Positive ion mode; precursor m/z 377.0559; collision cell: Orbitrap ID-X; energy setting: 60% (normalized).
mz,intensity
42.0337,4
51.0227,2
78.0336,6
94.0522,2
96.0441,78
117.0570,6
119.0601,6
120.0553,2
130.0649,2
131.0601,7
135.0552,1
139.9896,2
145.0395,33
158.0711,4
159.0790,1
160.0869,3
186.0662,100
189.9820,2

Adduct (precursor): [M+H]+
Exact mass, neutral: 376.0494
Give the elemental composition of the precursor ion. C17H15Cl2N4O2+
Assigned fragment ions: 186.0662 C10H8N3O+, 158.0711 C9H8N3+, 78.0336 C5H4N+
Based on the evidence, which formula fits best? C17H14Cl2N4O2
Can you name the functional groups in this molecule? amide; methoxy; benzene ring; pyridine; pyrazole; aryl chloride
Can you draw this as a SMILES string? COc1c(Cl)cc(NC(=O)c2cnn(-c3ccccn3)c2C)cc1Cl
